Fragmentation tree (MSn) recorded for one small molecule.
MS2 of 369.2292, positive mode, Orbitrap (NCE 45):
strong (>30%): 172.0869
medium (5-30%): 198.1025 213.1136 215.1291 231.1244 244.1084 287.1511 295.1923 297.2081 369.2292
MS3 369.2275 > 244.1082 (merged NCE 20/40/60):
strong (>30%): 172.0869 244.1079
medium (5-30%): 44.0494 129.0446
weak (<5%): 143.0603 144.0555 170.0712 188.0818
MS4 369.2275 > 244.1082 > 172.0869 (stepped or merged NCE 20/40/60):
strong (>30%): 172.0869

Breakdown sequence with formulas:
C21H29N4O2+ -(C8H15N)-> C13H14N3O2+ -(C3H4O2)-> C10H10N3+
- Which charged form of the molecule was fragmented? [M+H]+
- Give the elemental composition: C21H28N4O2
- Give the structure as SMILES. N1(c2nc(C(=O)OCC)nc3ccccc23)CCN(C2CCCCC2)CC1
